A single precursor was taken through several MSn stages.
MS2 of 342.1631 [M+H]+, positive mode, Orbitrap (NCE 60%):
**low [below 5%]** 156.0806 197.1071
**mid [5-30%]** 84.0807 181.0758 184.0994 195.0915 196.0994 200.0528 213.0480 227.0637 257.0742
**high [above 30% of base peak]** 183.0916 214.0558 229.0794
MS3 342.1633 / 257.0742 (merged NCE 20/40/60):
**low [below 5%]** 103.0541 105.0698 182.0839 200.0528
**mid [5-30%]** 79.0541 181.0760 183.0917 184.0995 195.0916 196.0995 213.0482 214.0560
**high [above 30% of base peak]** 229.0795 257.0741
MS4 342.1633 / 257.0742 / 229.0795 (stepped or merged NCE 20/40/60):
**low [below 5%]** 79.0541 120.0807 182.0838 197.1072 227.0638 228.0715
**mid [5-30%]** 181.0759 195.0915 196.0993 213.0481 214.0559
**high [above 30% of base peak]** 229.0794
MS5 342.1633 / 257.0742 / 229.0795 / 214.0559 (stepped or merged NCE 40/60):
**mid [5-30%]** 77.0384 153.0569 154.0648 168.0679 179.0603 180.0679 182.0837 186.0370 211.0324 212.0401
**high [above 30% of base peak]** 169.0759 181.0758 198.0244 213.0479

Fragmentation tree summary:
C19H24N3OS+, minus C5H11N gives C14H13N2OS+, minus CO gives C13H13N2S+, minus CH3 gives C12H10N2S+
Determine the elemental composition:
C19H23N3OS
Enter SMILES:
Cc1ccc(-c2ccc(SCC(=O)N3CCCCC3)nn2)c(C)c1
